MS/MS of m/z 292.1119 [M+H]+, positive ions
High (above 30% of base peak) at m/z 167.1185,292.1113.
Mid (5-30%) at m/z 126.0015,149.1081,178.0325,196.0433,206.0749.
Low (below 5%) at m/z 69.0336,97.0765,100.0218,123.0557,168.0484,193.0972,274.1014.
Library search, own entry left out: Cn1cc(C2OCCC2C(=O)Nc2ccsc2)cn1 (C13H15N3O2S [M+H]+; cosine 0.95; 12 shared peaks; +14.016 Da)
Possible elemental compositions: C14H14F5N (-0.1 ppm), C12H11F2N7 (+0.8 ppm), C14H17N3O2S (+1.6 ppm), C7H20ClFN5O2P (+6.5 ppm), C16H15F2NO2 (-8.5 ppm); 36 CHNOPSFCl formulas within 10 ppm
Molecular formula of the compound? C14H17N3O2S
Which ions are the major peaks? 178.0325 C9H8NOS+; 167.1185 C9H15N2O+; 149.1081 C9H13N2+
Any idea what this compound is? (2S,3S)-2-(1-ethyl-1H-pyrazol-4-yl)-N-(thiophen-3-yl)oxolane-3-carboxamide
Candidate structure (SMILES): CCn1cc(C2OCCC2C(=O)Nc2ccsc2)cn1
Which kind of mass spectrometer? Bruker timsTOF Pro 2
CE: 20 eV
Collision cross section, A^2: 173.6
